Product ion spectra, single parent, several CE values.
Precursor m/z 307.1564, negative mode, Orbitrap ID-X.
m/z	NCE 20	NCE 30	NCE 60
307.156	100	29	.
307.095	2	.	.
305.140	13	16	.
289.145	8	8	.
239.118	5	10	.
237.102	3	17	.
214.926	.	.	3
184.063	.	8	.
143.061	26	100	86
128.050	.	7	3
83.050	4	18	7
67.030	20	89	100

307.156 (C18H19N4O-) rules the low-energy spectrum, and 67.030 (C3H3N2-) rules the high-energy one.
Question: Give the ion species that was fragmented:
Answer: [M-H]-
Question: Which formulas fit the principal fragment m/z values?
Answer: 239.118 C15H15N2O-, 143.061 C9H7N2-, 83.050 C5H7O-, 67.030 C3H3N2-
Question: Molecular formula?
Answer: C18H20N4O
Question: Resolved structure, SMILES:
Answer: OC1CC(Cn2cccn2)CC1Nc1ccnc2ccccc12
